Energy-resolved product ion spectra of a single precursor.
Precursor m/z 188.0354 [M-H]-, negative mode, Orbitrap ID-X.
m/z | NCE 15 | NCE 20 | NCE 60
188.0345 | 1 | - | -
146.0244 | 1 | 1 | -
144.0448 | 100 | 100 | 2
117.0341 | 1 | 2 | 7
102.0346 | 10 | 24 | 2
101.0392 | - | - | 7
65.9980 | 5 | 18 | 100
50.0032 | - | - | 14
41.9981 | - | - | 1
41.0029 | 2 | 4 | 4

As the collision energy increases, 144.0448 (C9H6NO-) gives way to 65.9980 (C3NO-) as the dominant ion.
Give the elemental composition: C10H7NO3
Proposed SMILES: c1cccc(-c2oncc2C(=O)O)c1
